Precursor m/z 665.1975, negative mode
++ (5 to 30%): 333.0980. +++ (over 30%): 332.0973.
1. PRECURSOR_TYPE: [2M-H]-
2. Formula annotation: C17H19NO4S
3. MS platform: Bruker timsTOF Pro 2
4. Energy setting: 20 eV
5. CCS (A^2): 243.9
